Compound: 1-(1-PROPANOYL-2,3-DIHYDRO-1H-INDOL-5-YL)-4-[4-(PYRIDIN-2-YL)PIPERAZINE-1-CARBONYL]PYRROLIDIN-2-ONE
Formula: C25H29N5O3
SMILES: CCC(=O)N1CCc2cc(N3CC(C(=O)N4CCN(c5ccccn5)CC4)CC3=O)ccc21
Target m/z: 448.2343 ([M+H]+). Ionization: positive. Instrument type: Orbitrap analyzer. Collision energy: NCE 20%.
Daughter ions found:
147.0917 : 3, 203.1178 : 21, 246.1236 : 73, 392.2079 : 24, 448.2338 : 100
